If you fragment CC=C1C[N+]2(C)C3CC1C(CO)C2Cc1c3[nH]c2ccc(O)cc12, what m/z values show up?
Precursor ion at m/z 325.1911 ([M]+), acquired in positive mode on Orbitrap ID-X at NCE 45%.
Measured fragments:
{"mzs": [307.1815, 152.1073, 135.1045, 160.1124, 136.1124, 148.1124, 134.0967, 149.1202, 160.0761, 277.1345, 172.0762, 122.0966, 325.1919, 121.0889, 292.1583, 146.0603, 146.0968, 278.1429, 263.1186, 148.0760],
 "intensities": [100, 66, 62, 52, 48, 45, 41, 30, 20, 18, 18, 16, 12, 7, 7, 6, 6, 5, 5, 5],
 "ion": ["C20H23N2O+", "C9H14NO+", "C9H13N+", "C11H14N+", "C9H14N+", "C10H14N+", "C9H12N+", "C10H15N+", "C10H10NO+", "C18H17N2O+", "", "C8H12N+", "C20H25N2O2+", "C8H11N+", "C19H20N2O+", "C9H8NO+", "C10H12N+", "C18H18N2O+", "C17H15N2O+", "C9H10NO+"]}
